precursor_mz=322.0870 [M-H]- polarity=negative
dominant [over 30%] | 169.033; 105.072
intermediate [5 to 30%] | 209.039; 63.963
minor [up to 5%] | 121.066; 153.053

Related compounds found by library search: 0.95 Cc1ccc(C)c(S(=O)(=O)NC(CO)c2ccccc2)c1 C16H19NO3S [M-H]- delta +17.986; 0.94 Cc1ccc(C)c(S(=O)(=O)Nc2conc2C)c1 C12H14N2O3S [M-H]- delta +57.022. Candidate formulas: C14H17N3O4S (+0.9 ppm), C12H19FNO6P (+2.7 ppm), C12H16F3N3O2S (+8.5 ppm), C17H19ClFNS (+9.9 ppm); 64 CHNOPSFCl formulas within 10 ppm. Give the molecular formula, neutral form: C14H17N3O4S. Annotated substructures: ester; sulfonamide; benzene ring; pyrazole. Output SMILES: CCOC(=O)c1cc(NS(=O)(=O)c2cc(C)ccc2C)[nH]n1. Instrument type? Bruker timsTOF Pro 2. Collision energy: 40 eV. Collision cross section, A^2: 177.2.
